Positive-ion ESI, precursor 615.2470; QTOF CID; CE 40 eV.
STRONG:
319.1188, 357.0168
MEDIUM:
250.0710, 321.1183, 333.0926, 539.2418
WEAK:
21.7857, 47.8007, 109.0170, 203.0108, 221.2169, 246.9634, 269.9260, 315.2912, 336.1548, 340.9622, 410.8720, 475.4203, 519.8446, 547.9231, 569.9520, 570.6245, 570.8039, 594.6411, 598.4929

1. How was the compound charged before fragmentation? [2M+Na]+
2. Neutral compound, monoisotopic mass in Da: 296.1292
3. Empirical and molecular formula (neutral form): C15H21ClN2O2
4. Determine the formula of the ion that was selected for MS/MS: C30H42Cl2N4NaO4+
5. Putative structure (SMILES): CC1CCOC(C(=O)Nc2cccc(Cl)c2N(C)C)C1
